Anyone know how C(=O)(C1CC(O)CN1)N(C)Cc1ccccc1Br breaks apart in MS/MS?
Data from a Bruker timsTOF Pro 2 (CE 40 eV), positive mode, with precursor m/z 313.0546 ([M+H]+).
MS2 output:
strong (>30%): 86.0605 168.9654
medium (5-30%): 68.0499 200.0076
Ion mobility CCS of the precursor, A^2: 163.1
